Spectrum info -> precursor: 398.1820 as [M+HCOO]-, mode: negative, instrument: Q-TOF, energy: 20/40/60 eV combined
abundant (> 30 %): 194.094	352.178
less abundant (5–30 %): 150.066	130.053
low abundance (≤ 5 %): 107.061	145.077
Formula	C19H23N5O2
Fragments	352.178 C19H22N5O2-; 194.094 C9H12N3O2-; 150.066 C7H8N3O-; 130.053 C8H6N2-; 107.061 C6H7N2-
Neutral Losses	CH2O2 (formic acid from the adduct) to 352.178
Groups	amide; benzene ring; imidazole; pyrazole
Smiles	CC1Cc2c(C(=O)NCCc3nc4ccccc4n3C)n[nH]c2C(C)O1
